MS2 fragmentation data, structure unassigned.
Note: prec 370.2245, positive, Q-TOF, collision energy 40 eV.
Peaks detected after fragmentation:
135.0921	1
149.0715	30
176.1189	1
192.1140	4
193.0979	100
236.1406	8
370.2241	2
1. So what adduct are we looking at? [M+H]+
2. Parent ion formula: C20H28N5O2+
3. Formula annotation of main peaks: 236.1406 C12H18N3O2+, 193.0979 C10H13N2O2+, 149.0715 C8H9N2O+
4. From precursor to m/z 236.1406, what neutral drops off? C8H10N2
5. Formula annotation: C20H27N5O2
6. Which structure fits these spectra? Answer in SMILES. Cc1ccnc(N2CCN(C(=O)c3nn(C)c4c3CC(C)OC4C)CC2)c1
